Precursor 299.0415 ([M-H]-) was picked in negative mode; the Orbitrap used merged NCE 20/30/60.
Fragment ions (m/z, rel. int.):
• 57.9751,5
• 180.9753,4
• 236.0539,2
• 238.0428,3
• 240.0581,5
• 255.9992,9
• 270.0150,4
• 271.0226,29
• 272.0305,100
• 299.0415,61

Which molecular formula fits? C16H13ClN2S
Propose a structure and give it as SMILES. C1(c2ccccc2C)=NCC(=S)Nc2ccc(Cl)cc21
What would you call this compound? 7-chloro-5-(2-methylphenyl)-1,3-dihydro-2H-1,4-benzodiazepine-2-thione
